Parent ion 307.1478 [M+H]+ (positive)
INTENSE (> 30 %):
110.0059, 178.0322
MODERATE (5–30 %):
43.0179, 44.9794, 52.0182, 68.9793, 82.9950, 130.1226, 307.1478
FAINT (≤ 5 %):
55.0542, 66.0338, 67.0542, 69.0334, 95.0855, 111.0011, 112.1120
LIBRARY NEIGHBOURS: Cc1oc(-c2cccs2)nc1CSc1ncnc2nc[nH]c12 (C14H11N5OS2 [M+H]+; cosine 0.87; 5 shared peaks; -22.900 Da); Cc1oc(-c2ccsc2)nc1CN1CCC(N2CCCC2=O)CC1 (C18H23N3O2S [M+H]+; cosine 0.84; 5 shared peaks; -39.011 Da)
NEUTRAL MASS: 306.1402
FORMULA: C16H22N2O2S
SMILES: Cc1oc(-c2cccs2)nc1CN1CCCC(CCO)C1
INSTRUMENT: Orbitrap ID-X, MSn scans merged into one pseudo-MS2
COLLISION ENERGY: NCE 20/30/40/60 merged
